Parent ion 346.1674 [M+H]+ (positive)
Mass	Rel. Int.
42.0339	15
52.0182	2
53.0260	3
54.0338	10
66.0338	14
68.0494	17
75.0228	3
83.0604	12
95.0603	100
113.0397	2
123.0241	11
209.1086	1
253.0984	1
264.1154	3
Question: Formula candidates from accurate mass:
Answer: C17H20FN5O2 (+0.1 ppm), C12H23F4N5S (-2.6 ppm), C16H24FNO6 (+3.9 ppm); 25 CHNOPSFCl formulas within 5 ppm
Question: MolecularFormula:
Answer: C17H20FN5O2
Question: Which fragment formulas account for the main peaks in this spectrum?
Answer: 95.0603 C5H7N2+, 68.0494 C4H6N+, 42.0339 C2H4N+
Question: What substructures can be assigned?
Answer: amide, urea, benzene ring, piperazine, pyrazole, aryl fluoride
Question: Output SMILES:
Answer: Cc1[nH]ncc1CNC(=O)N1CCN(C(=O)c2cccc(F)c2)CC1
Question: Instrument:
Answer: Orbitrap ID-X, MSn scans merged into one pseudo-MS2
Question: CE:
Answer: merged NCE 15/20/40/60
